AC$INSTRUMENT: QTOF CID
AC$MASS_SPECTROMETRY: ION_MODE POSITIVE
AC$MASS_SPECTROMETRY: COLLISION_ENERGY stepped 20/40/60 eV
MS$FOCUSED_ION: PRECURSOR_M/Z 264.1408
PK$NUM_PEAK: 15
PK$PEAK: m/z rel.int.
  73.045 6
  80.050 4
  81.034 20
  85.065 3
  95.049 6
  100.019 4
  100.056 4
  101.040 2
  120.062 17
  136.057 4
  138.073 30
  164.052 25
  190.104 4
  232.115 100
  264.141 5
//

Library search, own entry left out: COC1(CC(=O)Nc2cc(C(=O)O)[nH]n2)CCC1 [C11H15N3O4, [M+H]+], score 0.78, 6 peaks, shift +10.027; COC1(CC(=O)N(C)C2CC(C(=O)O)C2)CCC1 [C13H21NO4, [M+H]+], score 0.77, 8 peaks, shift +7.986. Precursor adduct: [M+H]+. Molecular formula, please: C12H19F2NO3. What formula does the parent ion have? C12H20F2NO3+. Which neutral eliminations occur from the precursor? CH4O (methanol) to 232.115. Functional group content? amide, alcohol, methoxy, pyrrolidine. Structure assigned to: 1-[4,4-difluoro-2-(hydroxymethyl)pyrrolidin-1-yl]-2-(1-methoxycyclobutyl)ethan-1-one. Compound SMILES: COC1(CC(=O)N2CC(F)(F)CC2CO)CCC1.
